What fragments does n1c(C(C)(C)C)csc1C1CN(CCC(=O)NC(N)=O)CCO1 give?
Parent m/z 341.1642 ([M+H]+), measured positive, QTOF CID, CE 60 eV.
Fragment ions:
mass/charge	abundance
69.993	231
98.024	185
98.061	150
127.051	161
152.054	190
153.061	503
168.085	999
169.061	588
Ion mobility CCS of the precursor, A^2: 176.1
